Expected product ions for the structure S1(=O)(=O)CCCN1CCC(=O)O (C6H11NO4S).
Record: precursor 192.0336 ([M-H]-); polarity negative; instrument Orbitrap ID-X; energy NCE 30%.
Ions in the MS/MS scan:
moz <- c(64.970, 91.981, 120.012)
i <- c(10, 21, 100)
annotation <- c("HO2S-", "CH2NO2S-", "C3H6NO2S-")
